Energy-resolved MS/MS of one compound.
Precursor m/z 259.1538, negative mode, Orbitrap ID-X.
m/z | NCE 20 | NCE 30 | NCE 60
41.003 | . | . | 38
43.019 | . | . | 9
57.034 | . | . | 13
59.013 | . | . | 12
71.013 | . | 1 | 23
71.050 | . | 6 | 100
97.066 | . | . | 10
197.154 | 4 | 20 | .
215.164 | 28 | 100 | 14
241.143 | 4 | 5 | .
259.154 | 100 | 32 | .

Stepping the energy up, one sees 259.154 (C13H23O5-) lose its lead to 71.050 (C4H7O-).
ADDUCT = [M-H]-
FRAGMENTS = 215.164 C12H23O3-; 197.154 C12H21O2-; 71.050 C4H7O-; 71.013 C3H3O2-; 59.013 C2H3O2-; 57.034 C3H5O-; 41.003 C2HO-
FORMULA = C13H24O5
SMILES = OC(=O)C(CCCCCCC(C)O)CCC(=O)O
